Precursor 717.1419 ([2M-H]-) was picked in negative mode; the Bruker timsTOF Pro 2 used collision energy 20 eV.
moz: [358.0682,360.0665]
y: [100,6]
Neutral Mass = 359.0751
Formula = C14H15F2N3O4S
